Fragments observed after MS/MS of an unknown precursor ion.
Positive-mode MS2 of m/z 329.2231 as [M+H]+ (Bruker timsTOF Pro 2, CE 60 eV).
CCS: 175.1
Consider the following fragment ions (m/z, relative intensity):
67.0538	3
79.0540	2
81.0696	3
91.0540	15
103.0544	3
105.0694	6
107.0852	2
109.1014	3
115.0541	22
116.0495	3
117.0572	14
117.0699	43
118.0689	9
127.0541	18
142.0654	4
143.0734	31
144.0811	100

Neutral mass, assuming [M+H]+: 329.2231 - 1.0073 = 328.2158 Da.
20 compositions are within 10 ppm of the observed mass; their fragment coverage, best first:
C20H28N2O2 +2.3 ppm, 97%
C13H25FN8O +7.0 ppm, 45%
C15H26F2N6 -8.8 ppm, 45%
C20H28N2O2 (+2.3 ppm, RDBE 8) gives the best fit to the product ions.
Interpretation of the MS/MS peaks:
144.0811 C10H10N+, loss of C10H19NO2
143.0734 C10H9N+, loss of C10H20NO2
142.0654 C10H8N+, loss of C10H21NO2
127.0541 C10H7+, loss of C10H22N2O2
117.0572 C8H7N+, loss of C12H22NO2
116.0495 C8H6N+, loss of C12H23NO2
115.0541 C9H7+, loss of C11H22N2O2
105.0694 C8H9+, loss of C12H20N2O2
91.0540 C7H7+, loss of C13H22N2O2; benzyl/tropylium
Candidate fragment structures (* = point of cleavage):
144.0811 *CCc1ccc2[nH]ccc2c1
143.0734 *CCc1ccc2[nH]ccc2c1
142.0654 *CCc1ccc2[nH]ccc2c1
117.0572 *c1ccc2[nH]ccc2c1
The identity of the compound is C1(NCCc2ccc3[nH]ccc3c2)CCCC(CCCC(=O)O)C1, formula C20H28N2O2.
